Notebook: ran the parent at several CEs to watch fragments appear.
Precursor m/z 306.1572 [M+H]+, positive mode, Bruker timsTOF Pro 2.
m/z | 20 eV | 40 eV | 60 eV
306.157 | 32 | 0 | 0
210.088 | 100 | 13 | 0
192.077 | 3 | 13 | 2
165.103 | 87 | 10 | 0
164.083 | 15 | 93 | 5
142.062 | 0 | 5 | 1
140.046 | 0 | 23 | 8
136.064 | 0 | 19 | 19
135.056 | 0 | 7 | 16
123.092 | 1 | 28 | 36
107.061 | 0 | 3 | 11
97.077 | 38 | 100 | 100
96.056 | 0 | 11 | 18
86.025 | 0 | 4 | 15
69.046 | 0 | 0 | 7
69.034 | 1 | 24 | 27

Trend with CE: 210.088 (C9H12N3O3+) dominant early, 97.077 (C5H9N2+) dominant late.
Which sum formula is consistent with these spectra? C14H19N5O3
Compound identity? 2-{4-[3-(3,5-dimethyl-1H-pyrazol-1-yl)butanamido]-1H-pyrazol-1-yl}acetic acid
Output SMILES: Cc1cc(C)n(C(C)CC(=O)Nc2cnn(CC(=O)O)c2)n1
